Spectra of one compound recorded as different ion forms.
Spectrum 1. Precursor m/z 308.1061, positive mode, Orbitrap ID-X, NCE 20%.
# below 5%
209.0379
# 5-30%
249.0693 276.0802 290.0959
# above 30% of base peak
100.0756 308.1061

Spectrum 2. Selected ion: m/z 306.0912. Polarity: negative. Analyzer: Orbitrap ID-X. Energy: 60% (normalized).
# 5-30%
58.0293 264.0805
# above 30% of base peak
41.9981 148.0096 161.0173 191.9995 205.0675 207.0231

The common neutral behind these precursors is 307.0988 from 308.1061 as [M+H]+; 307.0985 from 306.0912 as [M-H]-.
Question: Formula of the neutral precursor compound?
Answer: C14H17N3O3S
Question: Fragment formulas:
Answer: from the [M+H]+ precursor, 290.0959 C14H16N3O2S+; 276.0802 C13H14N3O2S+; 249.0693 C12H13N2O2S+; 209.0379 C9H9N2O2S+; 100.0756 C5H10NO+
Question: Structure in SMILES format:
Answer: COC(=O)c1cnc(NCCCNC(C)=O)c2ccsc12
